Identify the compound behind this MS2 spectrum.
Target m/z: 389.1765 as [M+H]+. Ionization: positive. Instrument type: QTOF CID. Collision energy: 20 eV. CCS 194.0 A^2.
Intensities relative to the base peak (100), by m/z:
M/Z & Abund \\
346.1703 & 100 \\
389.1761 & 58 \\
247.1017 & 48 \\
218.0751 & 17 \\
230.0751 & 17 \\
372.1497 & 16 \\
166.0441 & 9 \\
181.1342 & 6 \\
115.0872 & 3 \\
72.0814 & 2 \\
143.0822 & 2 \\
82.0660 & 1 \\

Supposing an [M+H]+ ion, M works out to 389.1765 - 1.0073 = 388.1692 Da.
Formula: C18H24N6O2S, +2.8 ppm, RDBE 10 (one of 102 candidates at 10 ppm).
Interpreting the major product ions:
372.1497 C18H22N5O2S+, loss of ammonia (H3N)
346.1703 C17H24N5OS+, loss of isocyanic acid (CHNO)
247.1017 C12H15N4S+, loss of C6H10N2O2
230.0751 C12H12N3S+, loss of C6H13N3O2
218.0751 C11H12N3S+, loss of C7H13N3O2
181.1342 C10H17N2O+, loss of C8H8N4OS
166.0441 C7H8N3S+, loss of C11H17N3O2
Possible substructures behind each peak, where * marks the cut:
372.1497 *C(=O)NC(CCC)C(=O)N1CC2C(C1)C2Nc1ncnc2scc(C)c12
346.1703 *NC(CCC)C(=O)N1CC2C(C1)C2Nc1ncnc2scc(C)c12
247.1017 *N1CC2C(C1)C2Nc1ncnc2scc(C)c12
230.0751 *CC1C(C*)C1Nc1ncnc2scc(C)c12
Correct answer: CCCC(NC(N)=O)C(=O)N1CC2C(C1)C2Nc1ncnc2scc(C)c12 with formula C18H24N6O2S
